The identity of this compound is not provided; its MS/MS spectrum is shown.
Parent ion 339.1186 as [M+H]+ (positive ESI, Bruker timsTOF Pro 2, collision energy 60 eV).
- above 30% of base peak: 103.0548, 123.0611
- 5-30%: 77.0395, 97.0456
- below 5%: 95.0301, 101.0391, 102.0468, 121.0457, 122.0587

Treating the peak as [M+H]+ leaves a neutral of 339.1186 - 1.0073 = 338.1113 Da.
Taking C16H19FN2O3S from the 80 candidates at 10 ppm (+3.8 ppm error, RDBE 8).
Interpreting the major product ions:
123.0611 C8H8F+, loss of C8H12N2O3S
122.0587 C7H8NO+, loss of C9H12FNO2S
97.0456 C6H6F+, loss of C10H14N2O3S
These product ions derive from COc1cccc(CN(C)S(=O)(=O)Cc2ccc(C)cc2F)n1, molecular formula C16H19FN2O3S.
